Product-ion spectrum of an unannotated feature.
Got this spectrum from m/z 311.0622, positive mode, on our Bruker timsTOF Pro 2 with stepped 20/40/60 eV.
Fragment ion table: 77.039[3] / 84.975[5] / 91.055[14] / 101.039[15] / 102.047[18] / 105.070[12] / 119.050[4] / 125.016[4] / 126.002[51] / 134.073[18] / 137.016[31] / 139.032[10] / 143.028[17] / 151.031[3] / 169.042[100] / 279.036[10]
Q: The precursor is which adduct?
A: [M+H]+
Q: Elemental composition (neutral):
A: C14H15ClN2O2S
Q: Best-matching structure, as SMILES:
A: c1(C)nscc1C(=O)NC(COC)c1ccc(Cl)cc1
